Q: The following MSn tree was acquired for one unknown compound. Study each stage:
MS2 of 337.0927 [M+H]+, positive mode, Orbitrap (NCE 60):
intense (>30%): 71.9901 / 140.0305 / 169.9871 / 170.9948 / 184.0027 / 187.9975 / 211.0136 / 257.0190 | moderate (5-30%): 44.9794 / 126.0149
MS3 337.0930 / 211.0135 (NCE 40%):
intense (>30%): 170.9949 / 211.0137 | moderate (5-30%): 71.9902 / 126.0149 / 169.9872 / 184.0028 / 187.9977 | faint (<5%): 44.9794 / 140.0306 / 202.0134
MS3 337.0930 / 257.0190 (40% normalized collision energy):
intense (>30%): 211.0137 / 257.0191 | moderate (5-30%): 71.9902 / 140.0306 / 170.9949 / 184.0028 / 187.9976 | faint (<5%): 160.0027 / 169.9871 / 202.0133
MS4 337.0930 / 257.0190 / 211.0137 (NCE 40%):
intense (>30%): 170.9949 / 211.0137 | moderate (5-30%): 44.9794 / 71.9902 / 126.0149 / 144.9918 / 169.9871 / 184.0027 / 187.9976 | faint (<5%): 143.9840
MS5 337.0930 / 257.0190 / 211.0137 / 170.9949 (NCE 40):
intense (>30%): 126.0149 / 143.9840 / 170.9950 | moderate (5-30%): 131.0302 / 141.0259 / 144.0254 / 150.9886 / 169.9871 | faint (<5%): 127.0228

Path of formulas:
C15H15F2N4OS+, minus C6H10N2O gives C9H5F2N2S+
Q: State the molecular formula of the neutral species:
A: C15H14F2N4OS
Q: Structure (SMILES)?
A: CC(C#N)CN(C)C(=O)c1csc(Nc2cc(F)cc(F)c2)n1
